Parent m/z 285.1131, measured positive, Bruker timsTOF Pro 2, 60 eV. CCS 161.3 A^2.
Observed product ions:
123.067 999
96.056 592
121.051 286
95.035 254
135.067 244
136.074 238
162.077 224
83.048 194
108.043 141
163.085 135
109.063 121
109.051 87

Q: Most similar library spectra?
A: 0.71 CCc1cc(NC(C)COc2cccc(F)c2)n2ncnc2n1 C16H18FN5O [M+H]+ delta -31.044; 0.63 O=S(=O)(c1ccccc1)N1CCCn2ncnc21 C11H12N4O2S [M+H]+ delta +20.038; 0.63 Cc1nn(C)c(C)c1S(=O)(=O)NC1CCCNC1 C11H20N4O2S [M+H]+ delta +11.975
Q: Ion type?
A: [M+H]+
Q: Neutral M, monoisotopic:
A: 284.1055
Q: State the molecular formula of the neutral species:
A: C10H16N6O2S
Q: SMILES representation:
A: CCc1cc(NCC(C)S(N)(=O)=O)n2ncnc2n1
